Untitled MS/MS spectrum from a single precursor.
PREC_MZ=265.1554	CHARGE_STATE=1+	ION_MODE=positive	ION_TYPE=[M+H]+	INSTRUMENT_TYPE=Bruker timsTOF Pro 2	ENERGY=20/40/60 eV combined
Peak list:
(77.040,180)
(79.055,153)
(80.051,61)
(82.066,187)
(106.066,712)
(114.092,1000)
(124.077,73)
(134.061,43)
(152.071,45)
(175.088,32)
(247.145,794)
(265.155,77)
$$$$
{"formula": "C14H20N2O3", "smiles": "CCc1ccnc(C(=O)N2CC(OC)CC2CO)c1"}
